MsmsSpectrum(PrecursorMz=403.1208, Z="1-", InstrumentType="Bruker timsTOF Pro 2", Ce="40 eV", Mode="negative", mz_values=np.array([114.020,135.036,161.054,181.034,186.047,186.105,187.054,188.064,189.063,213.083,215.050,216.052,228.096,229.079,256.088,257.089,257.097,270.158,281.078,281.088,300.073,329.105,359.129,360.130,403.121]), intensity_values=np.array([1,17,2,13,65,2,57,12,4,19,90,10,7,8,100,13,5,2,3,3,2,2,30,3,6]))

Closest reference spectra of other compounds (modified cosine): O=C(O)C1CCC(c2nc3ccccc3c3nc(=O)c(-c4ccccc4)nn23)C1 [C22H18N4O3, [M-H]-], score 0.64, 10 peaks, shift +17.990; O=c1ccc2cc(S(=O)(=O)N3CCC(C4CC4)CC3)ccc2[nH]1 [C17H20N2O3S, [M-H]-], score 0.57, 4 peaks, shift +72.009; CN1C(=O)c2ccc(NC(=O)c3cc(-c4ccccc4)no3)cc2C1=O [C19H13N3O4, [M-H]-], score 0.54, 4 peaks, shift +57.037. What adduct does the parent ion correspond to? [M-H]-. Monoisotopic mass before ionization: 404.1285. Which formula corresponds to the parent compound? C22H17FN4O3. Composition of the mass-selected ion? C22H16FN4O3-. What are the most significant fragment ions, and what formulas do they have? 359.129 C21H16FN4O-. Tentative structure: c1(-c2ccccc2)nn2c(C3CCC(C(=O)O)C3)nc3cc(F)ccc3c2nc1=O.
